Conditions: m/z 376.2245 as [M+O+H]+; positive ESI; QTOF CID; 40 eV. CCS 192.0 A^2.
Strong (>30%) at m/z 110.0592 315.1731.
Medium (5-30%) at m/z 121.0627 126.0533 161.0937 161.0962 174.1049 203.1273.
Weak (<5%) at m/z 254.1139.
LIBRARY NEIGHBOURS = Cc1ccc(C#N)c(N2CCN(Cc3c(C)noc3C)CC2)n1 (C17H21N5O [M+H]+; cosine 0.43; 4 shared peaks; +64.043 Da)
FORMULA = C20H29N3O3
SMILES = COc1ccccc1C1CCCN1C(=O)C1CC(=O)N(CCN(C)C)C1
